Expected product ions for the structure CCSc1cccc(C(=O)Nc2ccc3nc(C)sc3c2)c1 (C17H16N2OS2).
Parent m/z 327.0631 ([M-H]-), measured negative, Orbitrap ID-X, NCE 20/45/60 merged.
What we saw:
strong (>30%): 108.0030 327.0616
medium (5-30%): 109.0108 110.9901 123.9978 189.0113 297.0140 298.0220
